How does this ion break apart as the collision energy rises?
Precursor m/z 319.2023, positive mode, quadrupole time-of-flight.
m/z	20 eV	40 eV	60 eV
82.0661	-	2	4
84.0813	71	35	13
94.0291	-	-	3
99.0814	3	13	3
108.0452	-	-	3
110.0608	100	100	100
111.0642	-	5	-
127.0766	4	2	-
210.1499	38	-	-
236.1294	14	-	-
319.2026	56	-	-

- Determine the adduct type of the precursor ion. [M+H]+
- Which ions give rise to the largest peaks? 210.1499 C12H20NO2+; 110.0608 C6H8NO+; 99.0814 C6H11O+; 84.0813 C5H10N+
- Determine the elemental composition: C18H26N2O3
- Identify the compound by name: 3-methyl-4-{[1-(2-methyloxane-3-carbonyl)piperidin-4-yl]oxy}pyridine
- Which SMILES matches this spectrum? Cc1cnccc1OC1CCN(C(=O)C2CCCOC2C)CC1
